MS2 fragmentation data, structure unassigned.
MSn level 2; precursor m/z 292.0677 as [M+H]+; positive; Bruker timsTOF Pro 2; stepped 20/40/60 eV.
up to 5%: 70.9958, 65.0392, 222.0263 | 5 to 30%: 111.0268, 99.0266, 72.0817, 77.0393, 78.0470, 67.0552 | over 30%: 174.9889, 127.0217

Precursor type [M+H]+; M(neutral) = 292.0677 - 1.0073 = 291.0604 Da.
There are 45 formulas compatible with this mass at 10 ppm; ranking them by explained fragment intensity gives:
C9H11F2N5O2S +0.9 ppm, 100%
C11H17NO4S2 +1.8 ppm, 100%
C8H13ClF3N3O3 +2.3 ppm, 100%
C7H13F3N3O4P +2.9 ppm, 100%
Tie-break: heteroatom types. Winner C11H17NO4S2 (+1.8 ppm, RDBE 4); runner-up C9H11F2N5O2S needs more element kinds.
Explained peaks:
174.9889 C6H7O2S2+, loss of C5H11NO2
111.0268 C6H7S+, loss of C5H11NO4S
99.0266 C5H7S+, loss of C6H11NO4S
72.0817 C4H10N+, loss of C7H8O4S2
Observed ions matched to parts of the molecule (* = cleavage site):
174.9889 *S(=O)(=O)c1sc(C)cc1C
111.0268 *c1sc(C)cc1C
72.0817 *CN(*)C(C)C
So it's Cc1cc(C)c(S(=O)(=O)N(CC(=O)O)C(C)C)s1, which fits C11H17NO4S2.
